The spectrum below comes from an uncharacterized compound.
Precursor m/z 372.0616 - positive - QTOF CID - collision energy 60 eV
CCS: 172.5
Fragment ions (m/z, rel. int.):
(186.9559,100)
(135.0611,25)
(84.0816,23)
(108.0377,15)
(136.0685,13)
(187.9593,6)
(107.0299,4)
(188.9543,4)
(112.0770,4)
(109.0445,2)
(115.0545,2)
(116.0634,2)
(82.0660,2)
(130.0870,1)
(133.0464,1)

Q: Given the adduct [M+H]+, what is the neutral mass? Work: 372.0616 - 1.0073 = 371.0543 Da.
Allowing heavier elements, C16H19BrFNO3 fits at +2.9 ppm (RDBE 7).
Formulas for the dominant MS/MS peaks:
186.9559 C7H5BrF+, loss of C9H15NO3
136.0685 C9H9F+, loss of C7H11BrNO3
135.0611 C9H8F+, loss of C7H12BrNO3
112.0770 C6H10NO+, loss of C10H10BrFO2
108.0377 C7H5F+, loss of C9H15BrNO3
107.0299 C7H4F+, loss of C9H16BrNO3
84.0816 C5H10N+, loss of C11H10BrFO3
The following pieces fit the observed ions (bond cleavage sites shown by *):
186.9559 *Cc1ccc(F)c(Br)c1
136.0685 *c1cc(CC(*)C)ccc1F
135.0611 *c1cc(CC(*)C)ccc1F
108.0377 *Cc1ccc(F)c(*)c1
Record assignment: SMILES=CC(Cc1ccc(F)c(Br)c1)C(=O)N1CCC(C)(C(=O)O)C1; formula=C16H19BrFNO3
Exact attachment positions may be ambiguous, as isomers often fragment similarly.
